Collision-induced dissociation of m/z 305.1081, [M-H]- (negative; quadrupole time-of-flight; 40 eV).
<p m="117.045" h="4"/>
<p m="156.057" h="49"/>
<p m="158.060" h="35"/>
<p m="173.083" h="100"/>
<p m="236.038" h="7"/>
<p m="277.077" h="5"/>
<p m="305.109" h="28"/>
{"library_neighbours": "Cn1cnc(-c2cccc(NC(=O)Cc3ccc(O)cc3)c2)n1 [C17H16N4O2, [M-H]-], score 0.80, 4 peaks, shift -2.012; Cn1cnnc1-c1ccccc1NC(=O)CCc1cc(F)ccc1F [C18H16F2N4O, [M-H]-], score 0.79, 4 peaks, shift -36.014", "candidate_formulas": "C14H18N4O2S (+1.1 ppm), C11H16F6N2O (-4.3 ppm), C19H15FN2O (-4.8 ppm), C8H20F2N4O4S (-6.4 ppm); 43 CHNOPSFCl formulas within 10 ppm", "formula": "C14H18N4O2S", "fragments": "277.077 C12H13N4O2S-; 236.038 C9H8N4O2S-; 173.083 C9H9N4-; 156.057 C9H6N3-", "smiles": "Cn1cnnc1-c1ccccc1NS(=O)(=O)CC1CCC1", "name": "1-cyclobutyl-N-[2-(4-methyl-4H-1,2,4-triazol-3-yl)phenyl]methanesulfonamide"}
